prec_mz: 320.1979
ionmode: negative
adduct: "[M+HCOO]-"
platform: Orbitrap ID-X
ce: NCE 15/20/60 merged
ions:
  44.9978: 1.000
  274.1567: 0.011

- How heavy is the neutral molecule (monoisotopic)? 275.1998
- Candidate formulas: C16H25N3O (-0.2 ppm), C13H26FN3O2 (-4.4 ppm)
- What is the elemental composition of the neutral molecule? C16H25N3O
- The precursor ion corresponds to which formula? C17H26N3O3-
- Candidate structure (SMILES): CCC(C)NC(=O)NCC(C)N1CCc2ccccc21
